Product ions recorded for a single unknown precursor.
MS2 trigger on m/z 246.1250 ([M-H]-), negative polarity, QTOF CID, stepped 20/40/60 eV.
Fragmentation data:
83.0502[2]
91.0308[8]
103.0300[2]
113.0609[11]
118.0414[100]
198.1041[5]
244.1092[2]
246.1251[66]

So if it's [M-H]-, the molecule itself is 246.1250 + 1.0073 = 247.1323 Da.
Tolerance 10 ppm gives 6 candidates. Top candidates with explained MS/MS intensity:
C13H17N3O2 +0.8 ppm, 100%
C10H18FN3O3 -3.8 ppm, 10%
C11H22NO3P -5.9 ppm, 10%
C12H22ClNO2 -6.6 ppm, 10%
Given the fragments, C13H17N3O2 is the most plausible formula (+0.8 ppm; RDBE 7).
Fragment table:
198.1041 C12H12N3-, loss of CH4O2
118.0414 C6H4N3-, loss of C7H12O2
113.0609 C6H9O2-, loss of C7H7N3
91.0308 C5H3N2-, loss of C8H13NO2
Substructure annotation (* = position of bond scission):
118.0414 *Nc1ccc(C#N)nc1
113.0609 *C(CO)C1CCOC1
91.0308 *Nc1ccc(*)nc1
Answer: 5-{[3-hydroxy-2-(oxolan-3-yl)propyl]amino}pyridine-2-carbonitrile; C13H17N3O2; N#Cc1ccc(NCC(CO)C2CCOC2)cn1
